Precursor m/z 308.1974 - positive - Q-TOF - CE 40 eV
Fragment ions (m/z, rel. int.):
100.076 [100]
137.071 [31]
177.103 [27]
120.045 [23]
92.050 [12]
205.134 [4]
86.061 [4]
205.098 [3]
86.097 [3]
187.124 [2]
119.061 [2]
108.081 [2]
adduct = [M+H]+
diagnostic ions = 100.076 = methylene-morpholinium
formula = C16H25N3O3
rdbe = 6
smiles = CC(NC(=O)c1ccc(CN2CCOCC2)cn1)C(C)(C)O
